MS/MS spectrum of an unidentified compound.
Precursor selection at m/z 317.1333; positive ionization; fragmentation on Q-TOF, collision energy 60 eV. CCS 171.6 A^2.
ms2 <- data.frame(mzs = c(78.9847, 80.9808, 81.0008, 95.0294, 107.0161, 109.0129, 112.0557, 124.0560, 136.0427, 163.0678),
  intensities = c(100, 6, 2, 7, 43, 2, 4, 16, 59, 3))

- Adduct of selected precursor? [M+H]+
- What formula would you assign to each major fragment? 136.0427 C4H10NO2S+; 107.0161 C3H7O2S+; 78.9847 CH3O2S+
- Suggest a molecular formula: C14H21FN2O3S
- Key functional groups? amide; sulfone; tertiary amine; benzene ring; aryl fluoride
- Deduced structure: CC(C)N(CCS(C)(=O)=O)CC(=O)Nc1ccc(F)cc1
